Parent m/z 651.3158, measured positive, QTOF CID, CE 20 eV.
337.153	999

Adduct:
[2M+Na]+
Theoretical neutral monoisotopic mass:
314.1630
Provide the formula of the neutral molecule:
C18H22N2O3
